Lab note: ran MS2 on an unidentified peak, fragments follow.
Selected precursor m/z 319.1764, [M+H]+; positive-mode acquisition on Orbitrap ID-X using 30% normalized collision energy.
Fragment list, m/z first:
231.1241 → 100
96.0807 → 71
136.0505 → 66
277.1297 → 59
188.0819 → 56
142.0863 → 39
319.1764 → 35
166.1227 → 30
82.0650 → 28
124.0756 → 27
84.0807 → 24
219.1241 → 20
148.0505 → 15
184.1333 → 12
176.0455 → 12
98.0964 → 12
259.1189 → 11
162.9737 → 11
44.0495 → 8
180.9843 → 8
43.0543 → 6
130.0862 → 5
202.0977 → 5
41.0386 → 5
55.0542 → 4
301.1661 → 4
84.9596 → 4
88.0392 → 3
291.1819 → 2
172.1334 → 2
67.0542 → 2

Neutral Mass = 318.1692
Precursor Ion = C16H23N4O3+
Fragments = 231.1241 C12H15N4O+, 136.0505 C6H6N3O+, 96.0807 C6H10N+
Formula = C16H22N4O3
Smiles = C1CC(n2c(=O)[nH]c3cccnc32)CCN1C(=O)COCCC
